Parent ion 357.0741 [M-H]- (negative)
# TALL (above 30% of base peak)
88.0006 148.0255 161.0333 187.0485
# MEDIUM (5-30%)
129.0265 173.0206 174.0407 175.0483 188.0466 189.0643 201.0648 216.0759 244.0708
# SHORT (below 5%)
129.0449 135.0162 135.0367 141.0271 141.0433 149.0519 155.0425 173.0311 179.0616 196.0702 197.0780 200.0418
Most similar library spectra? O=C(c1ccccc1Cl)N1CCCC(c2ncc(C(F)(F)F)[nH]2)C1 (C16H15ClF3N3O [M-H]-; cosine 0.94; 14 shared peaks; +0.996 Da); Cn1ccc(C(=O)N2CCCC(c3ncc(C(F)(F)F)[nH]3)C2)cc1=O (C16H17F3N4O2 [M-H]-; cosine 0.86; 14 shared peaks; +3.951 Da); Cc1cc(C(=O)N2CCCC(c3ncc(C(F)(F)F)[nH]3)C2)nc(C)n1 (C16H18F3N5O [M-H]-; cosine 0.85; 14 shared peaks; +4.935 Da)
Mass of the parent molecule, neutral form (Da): 358.0808
Neutral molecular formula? C15H14ClF3N4O
Fragment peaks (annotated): 201.0648 C9H8F3N2-, 187.0485 C8H6F3N2-, 174.0407 C7H5F3N2-, 161.0333 C6H4F3N2-, 148.0255 C5H3F3N2-
Identify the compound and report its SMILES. O=C(c1ccncc1Cl)N1CCCC(c2ncc(C(F)(F)F)[nH]2)C1
MS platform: Bruker timsTOF Pro 2
Collision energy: 60 eV
Collision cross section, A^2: 172.1
